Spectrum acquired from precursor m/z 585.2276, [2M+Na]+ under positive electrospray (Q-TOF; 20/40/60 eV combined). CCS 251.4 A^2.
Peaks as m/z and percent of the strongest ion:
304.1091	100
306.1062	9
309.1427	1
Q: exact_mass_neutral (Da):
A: 281.1198
Q: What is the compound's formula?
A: C13H19N3O2S
Q: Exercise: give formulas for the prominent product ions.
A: 304.1091 C13H19N3NaO2S+
